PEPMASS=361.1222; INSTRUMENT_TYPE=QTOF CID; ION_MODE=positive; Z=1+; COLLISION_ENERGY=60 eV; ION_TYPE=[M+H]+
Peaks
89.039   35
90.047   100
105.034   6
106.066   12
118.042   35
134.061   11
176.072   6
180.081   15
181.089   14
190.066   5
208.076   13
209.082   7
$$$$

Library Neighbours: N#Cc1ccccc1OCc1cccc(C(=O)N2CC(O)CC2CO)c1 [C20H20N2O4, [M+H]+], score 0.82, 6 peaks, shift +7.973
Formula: C18H20N2O4S
Fragments: 118.042 C8H6O+; 90.047 C7H6+; 89.039 C7H5+
Diagnostic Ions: 105.034 = benzoyl
Rdbe: 10
Smiles: O=C(C)NCc1ccc(C(=O)Nc2ccc(S(=O)(=O)CC)cc2)cc1
